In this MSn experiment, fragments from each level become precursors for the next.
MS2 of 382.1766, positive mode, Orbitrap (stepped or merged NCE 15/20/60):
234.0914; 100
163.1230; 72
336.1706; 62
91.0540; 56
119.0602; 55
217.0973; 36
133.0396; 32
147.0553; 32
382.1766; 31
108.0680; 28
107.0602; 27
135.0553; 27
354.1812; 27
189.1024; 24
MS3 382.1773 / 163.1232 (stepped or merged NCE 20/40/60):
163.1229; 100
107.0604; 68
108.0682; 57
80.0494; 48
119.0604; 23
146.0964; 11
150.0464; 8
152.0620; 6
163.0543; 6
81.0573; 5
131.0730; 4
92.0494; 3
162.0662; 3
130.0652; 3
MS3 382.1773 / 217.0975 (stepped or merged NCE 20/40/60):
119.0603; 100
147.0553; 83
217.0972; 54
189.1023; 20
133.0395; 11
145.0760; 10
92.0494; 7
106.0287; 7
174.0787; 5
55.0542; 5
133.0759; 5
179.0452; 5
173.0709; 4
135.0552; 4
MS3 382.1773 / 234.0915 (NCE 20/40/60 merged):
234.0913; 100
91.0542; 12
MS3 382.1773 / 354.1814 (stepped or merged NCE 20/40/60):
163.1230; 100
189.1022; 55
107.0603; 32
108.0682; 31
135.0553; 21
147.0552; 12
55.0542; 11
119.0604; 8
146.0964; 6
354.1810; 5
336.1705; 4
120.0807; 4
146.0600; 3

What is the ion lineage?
C21H24N3O4+, minus C11H9NO4 gives C10H15N2+
C21H24N3O4+, minus C9H11NO2 gives C12H13N2O2+
C21H24N3O4+, minus CO gives C20H24N3O3+
What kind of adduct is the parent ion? [M+H]+. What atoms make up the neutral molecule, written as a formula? C21H23N3O4. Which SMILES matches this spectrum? CC(C)C1C(=O)Nc2ccccc2N1C(=O)NC(Cc1ccccc1)C(=O)O.
